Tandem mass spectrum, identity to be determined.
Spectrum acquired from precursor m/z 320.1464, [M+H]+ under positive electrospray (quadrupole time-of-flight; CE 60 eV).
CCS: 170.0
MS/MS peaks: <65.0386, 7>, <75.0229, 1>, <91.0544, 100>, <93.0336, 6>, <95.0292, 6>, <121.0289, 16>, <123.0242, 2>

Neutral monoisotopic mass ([M+H]+): 320.1464 - 1.0073 = 319.1391 Da
Formula: C18H19F2NO2, +2.3 ppm, RDBE 9 (one of 40 candidates at 10 ppm).
Taking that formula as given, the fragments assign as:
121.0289 C7H5O2+, loss of C11H15F2N
95.0292 C6H4F+, loss of C12H16FNO2
93.0336 C6H5O+, loss of C12H15F2NO
91.0544 C7H7+, loss of C11H13F2NO2; benzyl/tropylium
65.0386 C5H5+, loss of C13H15F2NO2
Which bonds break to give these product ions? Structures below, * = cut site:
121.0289 *Oc1ccccc1C(*)=O
93.0336 *Oc1ccccc1*
91.0544 *C(*)c1ccccc1
Record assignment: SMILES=CCC(CNC(=O)c1ccccc1OC(F)F)c1ccccc1; formula=C18H19F2NO2
